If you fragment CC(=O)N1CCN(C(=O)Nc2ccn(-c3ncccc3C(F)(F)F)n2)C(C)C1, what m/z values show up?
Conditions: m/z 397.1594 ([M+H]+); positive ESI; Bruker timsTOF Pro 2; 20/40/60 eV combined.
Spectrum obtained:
BEGIN PEAKS
84.0821;6%
86.0612;4%
101.1083;15%
126.0922;10%
127.0877;100%
143.1186;27%
155.0423;4%
160.0312;2%
169.0979;33%
180.0374;3%
187.0428;4%
207.0486;7%
215.0379;13%
235.0433;86%
255.0495;35%
397.1601;79%
END PEAKS
CCS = 190.9
